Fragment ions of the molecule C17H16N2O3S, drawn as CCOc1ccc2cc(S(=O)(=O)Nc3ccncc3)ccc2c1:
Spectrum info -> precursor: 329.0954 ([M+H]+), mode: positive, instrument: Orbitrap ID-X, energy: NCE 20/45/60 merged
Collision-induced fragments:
big peaks (>30%): [329.0951 [C17H17N2O3S+]]
mid-size peaks (5-30%): [93.0444 [C5H5N2+],94.0523 [C5H6N2+],115.0539 [C9H7+],131.0488,157.0065 [C5H5N2O2S+],159.0438,161.0595,171.0551,171.0803 [C12H11O+],187.0752,189.0909,199.0865]
small peaks (<5%): [67.0414,143.0489 [C10H7O+],147.0438]
